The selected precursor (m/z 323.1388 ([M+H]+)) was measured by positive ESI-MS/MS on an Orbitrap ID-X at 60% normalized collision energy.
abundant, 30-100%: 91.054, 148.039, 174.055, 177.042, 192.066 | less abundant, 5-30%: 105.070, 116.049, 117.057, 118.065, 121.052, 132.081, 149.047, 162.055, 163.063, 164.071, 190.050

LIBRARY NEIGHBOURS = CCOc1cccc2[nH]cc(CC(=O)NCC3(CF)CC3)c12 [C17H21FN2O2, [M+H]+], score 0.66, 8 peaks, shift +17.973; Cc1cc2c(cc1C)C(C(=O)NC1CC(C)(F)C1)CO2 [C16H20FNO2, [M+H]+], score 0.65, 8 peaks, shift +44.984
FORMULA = C19H18N2O3
FRAGMENTS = 192.066 C10H10NO3+; 177.042 C9H7NO3+; 174.055 C10H8NO2+; 149.047 C8H7NO2+; 148.039 C8H6NO2+; 132.081 C9H10N+; 105.070 C8H9+; 91.054 C7H7+
SMILES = O(C)c1c(OC)ccc2c1C(=O)N1N=C(c3ccc(C)cc3)CC21
NAME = 6,7-dimethoxy-2-(4-methylphenyl)-3,3a-dihydro-8H-pyrazolo[5,1-a]isoindol-8-one
